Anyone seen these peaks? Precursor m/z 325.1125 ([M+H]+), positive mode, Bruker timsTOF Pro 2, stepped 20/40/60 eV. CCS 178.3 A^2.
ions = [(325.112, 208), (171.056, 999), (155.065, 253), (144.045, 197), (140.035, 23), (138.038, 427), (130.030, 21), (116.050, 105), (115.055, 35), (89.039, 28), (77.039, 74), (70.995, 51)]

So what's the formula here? C17H16N4OS
Detected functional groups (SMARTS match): amide, benzene ring, pyrazole, thiazole
Elucidated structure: O=C(NCc1csc(C2CC2)n1)c1c[nH]nc1-c1ccccc1
